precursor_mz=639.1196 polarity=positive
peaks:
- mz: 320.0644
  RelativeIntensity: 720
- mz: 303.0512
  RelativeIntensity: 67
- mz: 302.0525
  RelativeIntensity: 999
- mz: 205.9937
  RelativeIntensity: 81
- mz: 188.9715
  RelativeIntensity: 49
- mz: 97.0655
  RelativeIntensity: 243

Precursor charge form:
[2M+H]+
Elemental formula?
C12H17NO5S2
Which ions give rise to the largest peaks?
302.0525 C12H16NO4S2+; 205.9937 C6H8NO3S2+; 97.0655 C6H9O+
In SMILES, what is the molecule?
CCCC(CNC(=O)c1ccc(S(C)(=O)=O)s1)C(=O)O
Instrument:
Bruker timsTOF Pro 2
Collision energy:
20/40/60 eV combined
Collision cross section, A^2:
232.6
